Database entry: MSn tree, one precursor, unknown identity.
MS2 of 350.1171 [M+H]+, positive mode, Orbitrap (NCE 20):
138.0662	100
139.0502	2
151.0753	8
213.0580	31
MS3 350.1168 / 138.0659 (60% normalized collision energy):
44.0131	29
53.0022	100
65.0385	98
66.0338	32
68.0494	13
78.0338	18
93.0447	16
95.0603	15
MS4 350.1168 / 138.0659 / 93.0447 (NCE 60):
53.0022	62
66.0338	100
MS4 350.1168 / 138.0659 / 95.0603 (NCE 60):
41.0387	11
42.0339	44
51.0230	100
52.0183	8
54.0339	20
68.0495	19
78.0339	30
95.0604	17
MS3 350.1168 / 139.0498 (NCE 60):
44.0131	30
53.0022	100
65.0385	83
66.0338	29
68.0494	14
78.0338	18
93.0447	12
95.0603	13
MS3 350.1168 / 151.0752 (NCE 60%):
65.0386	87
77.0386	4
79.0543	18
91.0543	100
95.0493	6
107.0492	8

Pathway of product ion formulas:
C16H20N3O4S+, minus C10H12O3S gives C6H8N3O+, minus CH3NO gives C5H5N2+
C16H20N3O4S+, minus C10H12O3S gives C6H8N3O+, minus CHNO gives C5H7N2+
Formula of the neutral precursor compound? C16H19N3O4S
Best-matching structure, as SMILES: O=S(C)(=O)c1ccc(C(C)NC(=O)c2ccc(C)nn2)cc1OC
